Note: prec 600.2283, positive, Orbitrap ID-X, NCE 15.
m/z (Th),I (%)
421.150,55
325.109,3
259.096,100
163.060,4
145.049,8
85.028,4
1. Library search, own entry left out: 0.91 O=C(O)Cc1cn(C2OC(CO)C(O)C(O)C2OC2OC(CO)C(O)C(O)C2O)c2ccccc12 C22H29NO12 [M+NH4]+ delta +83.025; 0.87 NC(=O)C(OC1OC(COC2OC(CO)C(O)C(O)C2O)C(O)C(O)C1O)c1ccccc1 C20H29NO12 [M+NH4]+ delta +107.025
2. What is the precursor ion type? [M+NH4]+
3. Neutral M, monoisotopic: 582.1949
4. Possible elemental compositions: C27H34O14 (-0.7 ppm), C16H35F4N4O12P (+3.4 ppm), C27H30F4N4O4S (+3.6 ppm), C17H34ClF6N6O5P (+4.1 ppm), C27H33F6O5P (-4.3 ppm); 354 CHNOPSFCl formulas within 5 ppm
5. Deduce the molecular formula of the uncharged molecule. C27H34O14
6. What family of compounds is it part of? Stilbenes
7. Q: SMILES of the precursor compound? OCC1OC(Oc2ccc(C=Cc3cc(O)cc(OC4OC(CO)C(O)C(O)C4O)c3)cc2OC)C(O)C(O)C1O
8. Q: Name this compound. Gnetifolin K
